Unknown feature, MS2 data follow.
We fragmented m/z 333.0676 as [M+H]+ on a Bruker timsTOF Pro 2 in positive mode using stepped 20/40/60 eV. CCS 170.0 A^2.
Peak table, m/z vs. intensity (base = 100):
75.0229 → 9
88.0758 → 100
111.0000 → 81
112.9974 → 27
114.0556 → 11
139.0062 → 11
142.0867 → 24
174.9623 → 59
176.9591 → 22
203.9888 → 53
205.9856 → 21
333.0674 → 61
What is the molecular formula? C13H17ClN2O4S. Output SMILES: O=C(CCNS(=O)(=O)c1ccccc1Cl)N1CCOCC1. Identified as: 2-chloro-N-[3-(morpholin-4-yl)-3-oxopropyl]benzene-1-sulfonamide.
